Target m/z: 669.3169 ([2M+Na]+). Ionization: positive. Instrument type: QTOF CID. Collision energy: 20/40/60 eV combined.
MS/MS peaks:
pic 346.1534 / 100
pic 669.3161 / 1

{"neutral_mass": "323.1634", "formula": "C19H21N3O2", "precursor_ion": "C38H42N6NaO4+", "fragments": "346.1534 C19H21N3NaO2+"}
